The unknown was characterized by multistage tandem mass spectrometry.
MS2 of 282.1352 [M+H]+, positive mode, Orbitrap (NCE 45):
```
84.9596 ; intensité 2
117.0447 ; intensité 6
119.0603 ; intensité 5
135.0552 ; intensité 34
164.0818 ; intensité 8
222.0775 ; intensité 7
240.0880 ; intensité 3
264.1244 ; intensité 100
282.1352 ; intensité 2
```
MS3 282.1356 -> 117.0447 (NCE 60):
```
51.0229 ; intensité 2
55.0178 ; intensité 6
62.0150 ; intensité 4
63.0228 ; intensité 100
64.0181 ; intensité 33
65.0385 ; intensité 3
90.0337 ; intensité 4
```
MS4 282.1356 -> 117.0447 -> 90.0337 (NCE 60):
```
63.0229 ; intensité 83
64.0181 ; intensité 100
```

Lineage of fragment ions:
C15H16N5O+ -(C8H11N3O)-> C7H5N2+ -(CHN)-> C6H4N+
FORMULA: C15H15N5O
SMILES: c1(C#N)ccc(C(=O)Nc2cc3n(n2)CCCC3)nc1C
